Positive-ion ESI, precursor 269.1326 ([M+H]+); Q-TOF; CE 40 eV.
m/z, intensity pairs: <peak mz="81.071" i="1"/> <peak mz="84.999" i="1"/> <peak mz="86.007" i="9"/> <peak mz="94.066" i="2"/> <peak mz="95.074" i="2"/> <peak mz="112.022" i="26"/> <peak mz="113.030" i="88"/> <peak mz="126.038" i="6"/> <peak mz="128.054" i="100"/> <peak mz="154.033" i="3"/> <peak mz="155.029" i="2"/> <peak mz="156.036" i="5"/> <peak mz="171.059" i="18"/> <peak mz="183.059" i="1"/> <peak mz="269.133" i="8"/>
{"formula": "C13H20N2O2S", "smiles": "CC(C)c1ncc(C(=O)NC2CCCOCC2)s1"}
